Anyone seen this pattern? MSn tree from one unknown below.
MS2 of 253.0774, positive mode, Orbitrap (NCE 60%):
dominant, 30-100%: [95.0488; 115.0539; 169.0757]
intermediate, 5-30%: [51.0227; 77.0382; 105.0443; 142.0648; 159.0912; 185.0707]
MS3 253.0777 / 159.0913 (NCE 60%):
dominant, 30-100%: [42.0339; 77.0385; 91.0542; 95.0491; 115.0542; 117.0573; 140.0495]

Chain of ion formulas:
C12H11F2N2O2+, minus C2F2O2 gives C10H11N2+
adduct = [M+H]+
formula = C12H10F2N2O2
smiles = FC(F)c1c(C(=O)O)c(C)nn1-c1ccccc1
